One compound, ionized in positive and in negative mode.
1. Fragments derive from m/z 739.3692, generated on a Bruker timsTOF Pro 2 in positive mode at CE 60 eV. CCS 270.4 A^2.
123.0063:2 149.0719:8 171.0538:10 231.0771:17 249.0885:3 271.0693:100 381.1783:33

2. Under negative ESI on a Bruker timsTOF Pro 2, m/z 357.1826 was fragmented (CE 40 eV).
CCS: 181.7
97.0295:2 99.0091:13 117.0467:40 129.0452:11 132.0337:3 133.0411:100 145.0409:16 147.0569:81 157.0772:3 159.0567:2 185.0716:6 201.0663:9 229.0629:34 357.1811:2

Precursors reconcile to 358.1900 from 739.3692 as [2M+Na]+; 358.1899 from 357.1826 as [M-H]-.
Top-ranked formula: C20H26N2O4. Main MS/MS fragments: from the [2M+Na]+ precursor, 381.1783 C20H26N2NaO4+; 271.0693 C12H12N2NaO4+; 231.0771 C12H11N2O3+; 171.0538 C8H8N2NaO+; 149.0719 C8H9N2O+. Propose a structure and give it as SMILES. O=C1CN(C(=O)CCC(=O)OC2CCCCCCC2)c2ccccc2N1.
